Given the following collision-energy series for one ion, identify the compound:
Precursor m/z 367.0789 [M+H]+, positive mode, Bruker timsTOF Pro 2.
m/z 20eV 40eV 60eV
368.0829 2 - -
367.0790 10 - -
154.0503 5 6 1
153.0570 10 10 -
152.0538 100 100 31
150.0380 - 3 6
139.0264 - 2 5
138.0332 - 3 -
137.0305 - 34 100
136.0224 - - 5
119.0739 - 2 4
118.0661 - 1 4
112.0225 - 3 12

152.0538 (C8H10NS+) dominates at low energy and 137.0305 (C7H7NS+) at high energy.
fragments	152.0538 C8H10NS+; 137.0305 C7H7NS+; 112.0225 C5H6NS+
formula	C16H18N2O4S2
smiles	C1CCC1(NS(=O)(=O)c1cccc2c1OCCO2)c1nc(C)cs1
